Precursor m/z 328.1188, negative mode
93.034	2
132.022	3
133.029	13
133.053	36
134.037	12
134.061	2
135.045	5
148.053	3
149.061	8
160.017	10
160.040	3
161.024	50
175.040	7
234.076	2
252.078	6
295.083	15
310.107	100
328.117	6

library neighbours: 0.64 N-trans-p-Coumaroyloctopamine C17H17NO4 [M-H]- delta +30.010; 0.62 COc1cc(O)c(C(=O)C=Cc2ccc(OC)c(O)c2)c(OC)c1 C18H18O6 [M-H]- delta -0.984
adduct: [M-H]-
candidate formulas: C18H19NO5 (-0.7 ppm), C13H22F3NO3S (-3.6 ppm), C15H20FNO6 (-4.2 ppm), C11H16F5N5O (-4.3 ppm), C8H21Cl2N9O (+4.5 ppm); 25 CHNOPSFCl formulas within 5 ppm
formula: C18H19NO5
precursor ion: C18H18NO5-
fragments: 161.024 C9H5O3-, 133.053 C8H7NO-, 133.029 C8H5O2-
groups: amide, phenol, alcohol, methoxy, benzene ring
smiles: COc1cc(C=CC(=O)NCC(O)c2ccc(O)cc2)ccc1O
name: N-trans-Feruloyloctopamine
instrument: Orbitrap ID-X
collision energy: merged NCE 20/30/60
